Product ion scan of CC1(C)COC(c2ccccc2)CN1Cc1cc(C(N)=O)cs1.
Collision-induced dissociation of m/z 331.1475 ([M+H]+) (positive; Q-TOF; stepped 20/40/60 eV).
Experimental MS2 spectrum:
140.0173 100
113.0061 35
331.1481 14
85.0113 6
259.0904 4
190.1232 3
97.0113 3
94.9958 2
